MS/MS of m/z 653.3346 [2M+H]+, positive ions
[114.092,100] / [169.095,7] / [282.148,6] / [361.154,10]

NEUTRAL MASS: 326.1630
FORMULA: C19H22N2O3
RDBE: 10
SMILES: COCC1(C(N)=O)CCCN1C(=O)Cc1cccc2ccccc12
INSTRUMENT: Bruker timsTOF Pro 2
COLLISION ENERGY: 60 eV
CCS: 244.0
